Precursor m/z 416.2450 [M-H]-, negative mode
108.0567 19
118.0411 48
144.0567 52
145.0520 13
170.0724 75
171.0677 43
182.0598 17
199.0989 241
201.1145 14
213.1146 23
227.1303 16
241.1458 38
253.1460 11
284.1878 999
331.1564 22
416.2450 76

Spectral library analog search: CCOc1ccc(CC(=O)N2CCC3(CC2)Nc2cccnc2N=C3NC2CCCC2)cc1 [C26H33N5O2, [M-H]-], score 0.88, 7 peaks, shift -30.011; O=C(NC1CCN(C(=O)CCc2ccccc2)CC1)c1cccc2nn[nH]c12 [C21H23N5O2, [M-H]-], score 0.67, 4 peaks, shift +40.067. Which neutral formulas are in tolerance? C15H37F2N7S2 (+0.7 ppm), C25H31N5O (-1.4 ppm), C17H33ClFN9 (-2.1 ppm), C19H35F4NO4 (+4.9 ppm); 25 CHNOPSFCl formulas within 5 ppm. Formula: C25H31N5O. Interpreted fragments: 284.1878 C16H22N5-, 199.0989 C11H11N4-, 170.0724 C10H8N3-, 144.0567 C8H6N3-, 118.0411 C6H4N3-. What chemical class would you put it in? Organoheterocyclic compounds > Piperidines. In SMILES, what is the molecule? O=C(CCc1ccccc1)N1CCCC2(C1)Nc1cccnc1N=C2NC1CCCC1. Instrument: Orbitrap ID-X, MSn scans merged into one pseudo-MS2. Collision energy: stepped or merged NCE 20/30/40/60.
